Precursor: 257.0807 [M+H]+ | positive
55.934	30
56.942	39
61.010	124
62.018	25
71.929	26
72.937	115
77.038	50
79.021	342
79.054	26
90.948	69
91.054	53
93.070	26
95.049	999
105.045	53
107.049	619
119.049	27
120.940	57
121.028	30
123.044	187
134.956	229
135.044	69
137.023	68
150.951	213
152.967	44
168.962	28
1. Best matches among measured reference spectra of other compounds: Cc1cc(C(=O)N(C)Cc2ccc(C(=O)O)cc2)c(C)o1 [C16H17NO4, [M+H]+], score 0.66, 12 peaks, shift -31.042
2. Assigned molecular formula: C15H12O4
3. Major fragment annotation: 123.044 C7H7O2+; 107.049 C7H7O+; 95.049 C6H7O+
4. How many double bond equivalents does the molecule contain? 10
5. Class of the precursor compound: Isoflavonoids / Isoflavans
6. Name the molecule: dihydrodaidzein
7. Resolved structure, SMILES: O=C1c2ccc(O)cc2OCC1c1ccc(O)cc1
8. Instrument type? Orbitrap ID-X
9. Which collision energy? 60% (normalized)
